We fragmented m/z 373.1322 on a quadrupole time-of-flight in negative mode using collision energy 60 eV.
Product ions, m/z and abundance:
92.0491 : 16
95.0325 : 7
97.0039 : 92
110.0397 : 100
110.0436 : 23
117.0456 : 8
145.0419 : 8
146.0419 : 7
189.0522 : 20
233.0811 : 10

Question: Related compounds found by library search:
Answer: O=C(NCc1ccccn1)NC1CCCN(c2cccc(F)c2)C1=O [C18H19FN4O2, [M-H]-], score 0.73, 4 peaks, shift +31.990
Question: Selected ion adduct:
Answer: [M+HCOO]-
Question: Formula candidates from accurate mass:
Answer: C17H17FN4O2 (+1.4 ppm), C14H21ClF4N2 (+3.2 ppm), C20H16N4O (+4.8 ppm); 51 CHNOPSFCl formulas within 10 ppm
Question: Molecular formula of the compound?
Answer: C17H17FN4O2
Question: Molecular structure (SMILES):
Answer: O=C(NCc1cccnc1)NC1CCN(c2ccccc2F)C1=O
Question: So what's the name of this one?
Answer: 3-[1-(2-fluorophenyl)-2-oxopyrrolidin-3-yl]-1-[(pyridin-3-yl)methyl]urea
